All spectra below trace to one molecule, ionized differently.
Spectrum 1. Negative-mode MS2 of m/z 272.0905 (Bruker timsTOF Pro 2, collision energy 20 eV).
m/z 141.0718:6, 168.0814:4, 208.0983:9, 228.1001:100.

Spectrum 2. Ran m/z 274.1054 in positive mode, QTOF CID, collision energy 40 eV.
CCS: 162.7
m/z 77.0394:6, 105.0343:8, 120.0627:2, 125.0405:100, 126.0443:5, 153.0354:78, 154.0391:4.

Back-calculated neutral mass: 273.0978 from 272.0905 as [M-H]-, 273.0981 from 274.1054 as [M+H]+.
formula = C13H14F3NO2
fragments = from the [M+H]+ precursor, 153.0354 C8H6FO2+
smiles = O=C(O)c1ccc(CN2CCC(F)(F)CC2)cc1F
